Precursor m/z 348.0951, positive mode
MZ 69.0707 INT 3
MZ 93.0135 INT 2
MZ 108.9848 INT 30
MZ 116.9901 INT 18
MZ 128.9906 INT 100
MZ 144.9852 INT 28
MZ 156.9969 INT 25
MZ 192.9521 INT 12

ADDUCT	[M+NH4]+
FORMULA	C14H16ClFN2O2S
RDBE	7
GROUPS	nitrile, sulfonamide, benzene ring, aryl fluoride, aryl chloride
SMILES	c1c(F)ccc(S(=O)(=O)N(CCC#N)C(C)C2CC2)c1Cl
NAME	2-chloro-N-(2-cyanoethyl)-N-(1-cyclopropylethyl)-4-fluorobenzene-1-sulfonamide
INSTRUMENT	Bruker timsTOF Pro 2
COLLISION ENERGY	60 eV
CCS	172.8
